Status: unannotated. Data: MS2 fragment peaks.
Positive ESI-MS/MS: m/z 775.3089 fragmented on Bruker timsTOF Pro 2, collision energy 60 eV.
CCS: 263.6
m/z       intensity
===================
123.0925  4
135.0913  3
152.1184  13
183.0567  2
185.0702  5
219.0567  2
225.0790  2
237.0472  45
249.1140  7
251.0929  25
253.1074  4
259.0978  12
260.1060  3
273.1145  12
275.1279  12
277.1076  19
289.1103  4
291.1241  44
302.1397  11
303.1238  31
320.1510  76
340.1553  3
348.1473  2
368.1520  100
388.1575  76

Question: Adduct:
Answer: [2M+H]+
Question: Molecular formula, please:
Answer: C19H19F2N5O2
Question: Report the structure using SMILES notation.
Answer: Cn1cc(C2CCN(C(=O)c3c[nH]nc3-c3cccc(OC(F)F)c3)C2)cn1
